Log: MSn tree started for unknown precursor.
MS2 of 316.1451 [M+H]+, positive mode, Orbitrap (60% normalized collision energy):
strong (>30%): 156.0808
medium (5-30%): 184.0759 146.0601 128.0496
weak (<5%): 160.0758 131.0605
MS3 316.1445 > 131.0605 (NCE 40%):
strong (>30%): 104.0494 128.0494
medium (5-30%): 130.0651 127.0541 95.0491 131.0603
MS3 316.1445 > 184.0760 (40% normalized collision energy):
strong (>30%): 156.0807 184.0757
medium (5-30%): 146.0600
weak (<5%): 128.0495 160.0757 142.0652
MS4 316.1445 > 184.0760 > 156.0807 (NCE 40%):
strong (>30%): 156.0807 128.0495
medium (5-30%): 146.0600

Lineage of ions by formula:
C20H18N3O+ -(C12H11NO)-> C8H7N2+
C20H18N3O+ -(C8H8N2)-> C12H10NO+ -(CO)-> C11H10N+
- Determine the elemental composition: C20H17N3O
- Please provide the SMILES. O=C(CCc1ccc2ccccc2n1)Nc1cccc2cc[nH]c12
